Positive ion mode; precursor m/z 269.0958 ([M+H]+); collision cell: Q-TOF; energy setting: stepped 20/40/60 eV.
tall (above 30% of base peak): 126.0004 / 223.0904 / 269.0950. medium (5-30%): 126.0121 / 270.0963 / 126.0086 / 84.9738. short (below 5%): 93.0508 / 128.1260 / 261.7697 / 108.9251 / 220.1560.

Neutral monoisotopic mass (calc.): 268.0882. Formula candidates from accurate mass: C12H16N2O3S (+1.3 ppm), C12H14ClFN4 (-2.2 ppm), C10H18FO5P (+3.5 ppm), C8H16N2O8 (-8.0 ppm); 29 CHNOPSFCl formulas within 10 ppm. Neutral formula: C12H16N2O3S. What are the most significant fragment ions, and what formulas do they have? 223.0904 C11H15N2OS+, 126.0004 C5H4NOS+. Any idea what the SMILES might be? Cc1nscc1C(=O)N1CCC(C)(C(=O)O)CC1.
